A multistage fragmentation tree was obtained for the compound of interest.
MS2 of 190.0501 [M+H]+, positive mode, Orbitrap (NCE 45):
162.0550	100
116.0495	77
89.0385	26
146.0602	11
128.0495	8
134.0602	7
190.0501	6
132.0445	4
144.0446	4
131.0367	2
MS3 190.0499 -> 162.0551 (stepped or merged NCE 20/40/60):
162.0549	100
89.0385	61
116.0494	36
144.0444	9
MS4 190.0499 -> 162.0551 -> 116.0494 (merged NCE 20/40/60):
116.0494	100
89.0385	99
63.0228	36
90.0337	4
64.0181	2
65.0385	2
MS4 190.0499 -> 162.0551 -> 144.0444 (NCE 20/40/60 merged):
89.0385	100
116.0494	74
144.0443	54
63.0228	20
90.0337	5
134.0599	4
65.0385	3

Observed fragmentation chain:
C10H8NO3+ -(CO)-> C9H8NO2+ -(CH2O2)-> C8H6N+
C10H8NO3+ -(CO)-> C9H8NO2+ -(H2O)-> C9H6NO+
formula: C10H7NO3
smiles: O=C(O)c1ncc2ccccc2c1O
